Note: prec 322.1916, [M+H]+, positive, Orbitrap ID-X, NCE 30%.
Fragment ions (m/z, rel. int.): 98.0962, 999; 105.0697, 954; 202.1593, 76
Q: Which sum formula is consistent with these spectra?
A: C20H23N3O
Q: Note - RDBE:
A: 11
Q: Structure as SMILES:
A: CC(c1ccccc1)N1CCC(COc2cc(C#N)ccn2)CC1
